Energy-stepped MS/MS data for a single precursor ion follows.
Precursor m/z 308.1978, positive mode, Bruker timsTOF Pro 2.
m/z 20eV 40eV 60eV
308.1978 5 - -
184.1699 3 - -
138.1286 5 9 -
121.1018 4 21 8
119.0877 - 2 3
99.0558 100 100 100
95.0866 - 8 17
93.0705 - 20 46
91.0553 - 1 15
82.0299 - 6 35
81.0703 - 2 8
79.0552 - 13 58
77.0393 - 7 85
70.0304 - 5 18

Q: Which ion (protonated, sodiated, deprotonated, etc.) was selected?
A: [M+H]+
Q: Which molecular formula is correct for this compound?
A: C16H25N3O3
Q: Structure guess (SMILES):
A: CCOC1CC(NC(=O)NCc2ccon2)C12CCCCC2
